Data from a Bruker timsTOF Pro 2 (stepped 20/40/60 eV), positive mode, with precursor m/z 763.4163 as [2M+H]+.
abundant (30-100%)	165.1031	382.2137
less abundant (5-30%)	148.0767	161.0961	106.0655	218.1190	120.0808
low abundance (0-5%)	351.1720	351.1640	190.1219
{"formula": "C22H27N3O3", "fragments": "382.2137 C22H28N3O3+, 218.1190 C13H16NO2+, 165.1031 C9H13N2O+, 161.0961 C11H13O+, 148.0767 C9H10NO+, 120.0808 C8H10N+, 106.0655 C7H8N+", "rdbe": "11", "groups": "amide; benzene ring", "smiles": "CNC(=O)C(NC(=O)CNC(=O)c1ccc(C(C)(C)C)cc1)c1ccccc1"}
